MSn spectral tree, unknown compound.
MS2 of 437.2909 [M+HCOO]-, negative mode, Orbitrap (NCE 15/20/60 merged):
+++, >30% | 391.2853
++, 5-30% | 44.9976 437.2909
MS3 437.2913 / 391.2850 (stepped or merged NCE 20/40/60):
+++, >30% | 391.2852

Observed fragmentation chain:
C25H41O6-, minus CH2O2 gives C24H39O4-
1. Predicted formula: C24H40O4
2. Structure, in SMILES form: CC(CCC(=O)O)C1CCC2C3C(O)CC4CC(O)CCC4(C)C3CCC12C
3. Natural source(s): Homo sapiens
